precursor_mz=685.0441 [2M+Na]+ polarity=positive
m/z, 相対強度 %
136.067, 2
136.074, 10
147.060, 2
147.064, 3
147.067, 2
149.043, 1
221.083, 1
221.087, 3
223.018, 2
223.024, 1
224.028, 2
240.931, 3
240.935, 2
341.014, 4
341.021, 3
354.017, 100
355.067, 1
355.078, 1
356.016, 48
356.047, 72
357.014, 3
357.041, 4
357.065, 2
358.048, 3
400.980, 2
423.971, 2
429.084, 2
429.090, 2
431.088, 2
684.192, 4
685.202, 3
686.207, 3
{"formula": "C13H14ClNO5S", "fragments": "136.074 C6H11NNaO+", "groups": "carboxylic acid; sulfonamide; benzene ring; pyrrolidine; aryl chloride", "smiles": "S(=O)(=O)(c1cc(Cl)ccc1C(=O)O)N1CC2COCC2C1", "instrument": "Bruker timsTOF Pro 2", "collision_energy": "20/40/60 eV combined", "ccs": "239.6"}
